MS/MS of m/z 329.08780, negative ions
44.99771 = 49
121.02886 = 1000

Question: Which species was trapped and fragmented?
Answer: [M+HCOO]-
Question: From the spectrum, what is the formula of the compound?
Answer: C13H16O7
Question: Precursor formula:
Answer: C14H17O9-
Question: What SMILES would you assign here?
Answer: O=Cc1ccc(OC2OC(CO)C(O)C(O)C2O)cc1
Question: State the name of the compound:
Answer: Helicide
Question: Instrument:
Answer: Orbitrap ID-X
Question: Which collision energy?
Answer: 60% (normalized)
